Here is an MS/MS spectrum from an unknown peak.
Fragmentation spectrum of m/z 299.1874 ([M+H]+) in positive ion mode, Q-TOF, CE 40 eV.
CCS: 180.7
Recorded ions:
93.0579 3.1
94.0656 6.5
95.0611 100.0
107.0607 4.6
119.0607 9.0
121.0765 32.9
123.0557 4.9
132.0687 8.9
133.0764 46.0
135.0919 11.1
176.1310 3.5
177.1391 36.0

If [M+H]+ is correct, the neutral compound is 299.1874 - 1.0073 = 298.1801 Da.
Exam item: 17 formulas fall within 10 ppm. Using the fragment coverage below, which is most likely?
C14H23FN4O2 -1.3 ppm, 63%
C17H22N4O +2.6 ppm, 63%
C15H27N2O2P -3.0 ppm, 63%
C14H26N4OS -8.7 ppm, 63%
Candidate C17H22N4O preferred (+2.6 ppm, RDBE 9); candidates such as C14H23FN4O2 achieve the same coverage only with more heteroatom kinds.
The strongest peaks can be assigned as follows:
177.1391 C11H17N2+, loss of C6H6N2O
135.0919 C8H11N2+, loss of C9H12N2O
133.0764 C8H9N2+, loss of C9H14N2O
132.0687 C8H8N2+, loss of C9H15N2O
123.0557 C6H7N2O+, loss of C11H16N2
121.0765 C7H9N2+, loss of C10H14N2O
119.0607 C7H7N2+, loss of C10H16N2O
95.0611 C5H7N2+, loss of C12H16N2O
94.0656 C6H8N+, loss of C11H15N3O
Putative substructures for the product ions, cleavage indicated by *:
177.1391 *N1CC(C(C)C)Nc2ccccc21
135.0919 *C1CN(*)c2ccccc2N1
133.0764 *C1CN(*)c2ccccc2N1
132.0687 *C1CN(*)c2ccccc2N1
Solution: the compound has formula C17H22N4O and SMILES CC(C)C1CN(C(=O)Cc2cnn(C)c2)c2ccccc2N1.
